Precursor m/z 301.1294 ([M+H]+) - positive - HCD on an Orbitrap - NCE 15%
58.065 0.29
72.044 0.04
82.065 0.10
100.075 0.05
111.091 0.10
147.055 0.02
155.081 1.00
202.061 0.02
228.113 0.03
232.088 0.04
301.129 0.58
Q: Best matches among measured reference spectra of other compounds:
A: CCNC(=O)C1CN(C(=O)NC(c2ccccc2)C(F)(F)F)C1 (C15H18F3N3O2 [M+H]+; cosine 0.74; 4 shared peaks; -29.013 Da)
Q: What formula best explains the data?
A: C15H16N4O3
Q: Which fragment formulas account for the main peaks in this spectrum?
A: 155.081 C7H11N2O2+; 111.091 C6H11N2+; 100.075 C5H10NO+; 82.065 C5H8N+; 58.065 C3H8N+
Q: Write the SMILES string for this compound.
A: CCNC(=O)C1CN(C(=O)c2nnc(-c3ccccc3)o2)C1
